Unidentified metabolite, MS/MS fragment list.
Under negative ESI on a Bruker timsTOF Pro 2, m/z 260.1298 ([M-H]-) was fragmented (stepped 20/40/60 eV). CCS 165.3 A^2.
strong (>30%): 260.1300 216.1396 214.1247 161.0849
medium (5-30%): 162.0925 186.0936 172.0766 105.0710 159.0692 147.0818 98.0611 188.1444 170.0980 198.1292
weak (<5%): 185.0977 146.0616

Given [M-H]-, one obtains M = 260.1298 + 1.0073 = 261.1371 Da.
9 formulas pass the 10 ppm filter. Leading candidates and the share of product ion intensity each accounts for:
C12H20FNO4 -2.1 ppm, 63%
C15H19NO3 +2.2 ppm, 100%
C9H20N5O2P +6.2 ppm, 74%
C8H16FN7O2 +8.1 ppm, 76%
Note: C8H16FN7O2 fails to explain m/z 188.1444, but C15H19NO3 accounts for it as C13H18N-.
C15H19NO3 explains the most fragment signal, so it is taken as the formula (+2.2 ppm, 7 rings plus double bonds).
Proposed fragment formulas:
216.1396 C14H18NO-, loss of carbon dioxide (CO2)
214.1247 C14H16NO-, loss of formic acid (or H2O + CO) (CH2O2)
186.0936 C12H12NO-, loss of C3H6O2 (methyl acetate or propionic acid)
162.0925 C10H12NO-, loss of C5H6O2
161.0849 C10H11NO-, loss of C5H7O2
Rough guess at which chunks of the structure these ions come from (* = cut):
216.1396 *CN(CC1CC1)C(=O)c1ccccc1CC
214.1247 *CN(CC1CC1)C(=O)c1ccccc1CC
Compound: CCc1ccccc1C(=O)N(CC(=O)O)CC1CC1; Formula: C15H19NO3
